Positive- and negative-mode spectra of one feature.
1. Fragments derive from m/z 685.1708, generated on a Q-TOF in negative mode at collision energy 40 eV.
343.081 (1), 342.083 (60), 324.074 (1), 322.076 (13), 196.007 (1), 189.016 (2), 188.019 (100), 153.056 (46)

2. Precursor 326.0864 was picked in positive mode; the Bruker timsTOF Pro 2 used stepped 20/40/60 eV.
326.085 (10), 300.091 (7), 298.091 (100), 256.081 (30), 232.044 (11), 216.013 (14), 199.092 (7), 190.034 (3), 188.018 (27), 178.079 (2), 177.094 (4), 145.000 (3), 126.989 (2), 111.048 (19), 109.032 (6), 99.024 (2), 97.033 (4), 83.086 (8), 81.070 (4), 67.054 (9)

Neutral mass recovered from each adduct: 343.0890 from 685.1708 as [2M-H]-; 343.0897 from 326.0864 as [M+H-H2O]+.
Q: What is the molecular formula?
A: C15H18FNO5S
Q: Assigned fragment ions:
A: from the [2M-H]- precursor, 322.076 C15H16NO5S-; 188.019 C7H7FNO2S-; 153.056 C8H9O3-
Q: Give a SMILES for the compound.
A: CS(=O)(=O)c1ccc(F)c(NC(=O)CC2(C(=O)O)CCCC2)c1
